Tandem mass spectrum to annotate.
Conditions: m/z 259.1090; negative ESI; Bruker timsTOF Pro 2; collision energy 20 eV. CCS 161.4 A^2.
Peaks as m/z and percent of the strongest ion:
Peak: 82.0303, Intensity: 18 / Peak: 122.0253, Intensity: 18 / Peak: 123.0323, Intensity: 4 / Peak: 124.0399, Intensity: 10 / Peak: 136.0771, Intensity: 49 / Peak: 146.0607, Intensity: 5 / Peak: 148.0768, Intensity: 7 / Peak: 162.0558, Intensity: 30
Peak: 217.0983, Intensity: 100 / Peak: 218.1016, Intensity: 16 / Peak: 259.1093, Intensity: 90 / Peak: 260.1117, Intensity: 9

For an [M-H]- ion, the uncharged species has mass 259.1090 + 1.0073 = 260.1163 Da.
Note: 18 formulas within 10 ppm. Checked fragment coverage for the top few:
C14H16N2O3 +0.7 ppm, 90%
C9H17ClN6O +4.0 ppm, 88%
C8H17N6O2P +4.7 ppm, 90%
C7H13FN8O2 +6.6 ppm, 90%
Result: C14H16N2O3 (+0.7 ppm, RDBE 8). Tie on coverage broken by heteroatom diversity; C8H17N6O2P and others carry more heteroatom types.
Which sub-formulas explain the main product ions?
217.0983 C12H13N2O2-, loss of C2H2O
162.0558 C9H8NO2-, loss of C5H7NO
136.0771 C8H10NO-, loss of C6H5NO2
122.0253 C6H4NO2-, loss of C8H11NO
82.0303 C4H4NO-, loss of C10H11NO2
Which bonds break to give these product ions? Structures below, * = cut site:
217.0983 *c1ccc(*)c(NC(=O)Cc2cc(C)on2)c1
162.0558 *C(=O)Nc1cc(CC)ccc1O
136.0771 *Nc1cc(CC)ccc1O
122.0253 *C(=O)Cc1cc(C)on1
The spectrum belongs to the C14H16N2O3 compound CCc1ccc(O)c(NC(=O)Cc2cc(C)on2)c1.
